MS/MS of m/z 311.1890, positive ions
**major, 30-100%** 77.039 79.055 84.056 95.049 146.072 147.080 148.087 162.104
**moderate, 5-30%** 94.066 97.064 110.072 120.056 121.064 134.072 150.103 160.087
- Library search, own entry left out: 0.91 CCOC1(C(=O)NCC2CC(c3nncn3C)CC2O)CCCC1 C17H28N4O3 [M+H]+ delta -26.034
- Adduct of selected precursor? [M+H]+
- Elemental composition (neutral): C15H23FN4O2
- Report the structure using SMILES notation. Cn1cnnc1C1CC(O)C(CNC(=O)C2(F)CCCC2)C1
- Instrument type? Bruker timsTOF Pro 2
- Energy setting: 60 eV
- CCS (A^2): 172.9
